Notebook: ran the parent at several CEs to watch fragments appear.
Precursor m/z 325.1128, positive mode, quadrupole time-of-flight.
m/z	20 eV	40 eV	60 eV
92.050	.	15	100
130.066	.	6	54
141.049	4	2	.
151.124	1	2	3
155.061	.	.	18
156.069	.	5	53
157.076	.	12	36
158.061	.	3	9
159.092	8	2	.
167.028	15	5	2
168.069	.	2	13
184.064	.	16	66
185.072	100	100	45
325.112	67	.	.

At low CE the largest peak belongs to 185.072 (C11H9N2O+); by high CE, 92.050 (C6H6N+) is largest.
adduct: [M+H]+
fragments: 185.072 C11H9N2O+; 184.064 C11H8N2O+; 168.069 C11H8N2+; 167.028 C7H7N2OS+; 157.076 C10H9N2+; 156.069 C10H8N2+; 155.061 C10H7N2+; 92.050 C6H6N+
formula: C17H16N4OS
smiles: O=C(Nc1ncc(C2CC2)s1)c1cccn1Cc1ccncc1
